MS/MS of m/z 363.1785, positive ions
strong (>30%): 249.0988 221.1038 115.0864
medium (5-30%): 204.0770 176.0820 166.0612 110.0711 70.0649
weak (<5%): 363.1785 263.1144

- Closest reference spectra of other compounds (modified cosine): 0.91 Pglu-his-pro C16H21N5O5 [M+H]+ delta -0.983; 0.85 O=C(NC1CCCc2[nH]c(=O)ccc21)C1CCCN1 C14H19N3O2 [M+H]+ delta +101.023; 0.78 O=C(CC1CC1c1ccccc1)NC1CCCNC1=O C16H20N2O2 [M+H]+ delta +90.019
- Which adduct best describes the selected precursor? [M+H]+
- Predicted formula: C16H22N6O4
- Substructures: amide; lactam; pyrrolidine; imidazole
- Structure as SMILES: NC(=O)C1CCCN1C(=O)C(Cc1cnc[nH]1)NC(=O)C1CCC(=O)N1
- Proposed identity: protirelin
- Reported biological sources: Homo sapiens
- Which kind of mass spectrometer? Orbitrap ID-X
- Which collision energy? NCE 30%
